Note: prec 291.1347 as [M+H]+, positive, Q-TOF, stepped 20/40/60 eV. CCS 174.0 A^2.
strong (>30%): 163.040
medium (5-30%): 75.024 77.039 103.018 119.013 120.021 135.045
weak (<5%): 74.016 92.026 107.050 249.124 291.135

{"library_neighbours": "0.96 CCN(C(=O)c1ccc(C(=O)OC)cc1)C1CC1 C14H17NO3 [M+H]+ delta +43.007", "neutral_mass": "290.1267", "formula": "C15H18N2O4", "smiles": "COC(=O)c1ccc(C(=O)N2CCN(C(C)=O)CC2)cc1"}
